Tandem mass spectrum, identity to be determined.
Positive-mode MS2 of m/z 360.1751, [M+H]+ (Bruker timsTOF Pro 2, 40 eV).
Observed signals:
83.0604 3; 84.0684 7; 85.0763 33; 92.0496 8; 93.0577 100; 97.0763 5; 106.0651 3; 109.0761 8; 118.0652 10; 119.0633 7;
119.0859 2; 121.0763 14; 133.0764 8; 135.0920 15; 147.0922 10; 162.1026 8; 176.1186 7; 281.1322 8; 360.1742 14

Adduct [M+H]+ -> M = 360.1751 - 1.0073 = 359.1678 Da
Elemental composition C19H25N3O2S (+3.0 ppm, RDBE 9), picked from 64 formulas within 10 ppm.
Subformula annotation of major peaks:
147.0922 C9H11N2+, loss of C10H15NO2S
135.0920 C8H11N2+, loss of C11H15NO2S
121.0763 C7H9N2+, loss of C12H17NO2S
118.0652 C8H8N+, loss of C11H18N2O2S
109.0761 C6H9N2+, loss of C13H17NO2S
93.0577 C6H7N+, loss of C13H19N2O2S
85.0763 C4H9N2+, loss of C15H17NO2S
Spectrum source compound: CC(C)c1ccc(S(=O)(=O)N2CCN(Cc3ccccn3)CC2)cc1, C19H25N3O2S.
